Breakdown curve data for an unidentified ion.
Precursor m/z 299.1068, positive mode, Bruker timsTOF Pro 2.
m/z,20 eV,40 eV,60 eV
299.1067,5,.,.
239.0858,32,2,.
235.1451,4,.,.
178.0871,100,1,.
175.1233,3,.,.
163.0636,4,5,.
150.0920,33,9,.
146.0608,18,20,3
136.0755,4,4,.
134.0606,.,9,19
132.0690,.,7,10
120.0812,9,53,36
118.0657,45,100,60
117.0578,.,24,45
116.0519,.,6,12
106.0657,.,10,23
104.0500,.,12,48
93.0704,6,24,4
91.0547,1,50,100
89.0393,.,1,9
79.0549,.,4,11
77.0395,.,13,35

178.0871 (C10H12NO2+) is most intense at low collision energy but is overtaken by 91.0547 (C7H7+) at high collision energy.
{"adduct": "[M+H]+", "fragments": "239.0858 C11H15N2O2S+; 178.0871 C10H12NO2+; 150.0920 C9H12NO+; 146.0608 C9H8NO+; 134.0606 C8H8NO+; 120.0812 C8H10N+; 118.0657 C8H8N+; 117.0578 C8H7N+", "formula": "C13H18N2O4S", "smiles": "Cc1c(NCC(=O)OC)cccc1S(=O)(=O)NC1CC1", "name": "methyl 2-{[3-(cyclopropylsulfamoyl)-2-methylphenyl]amino}acetate"}
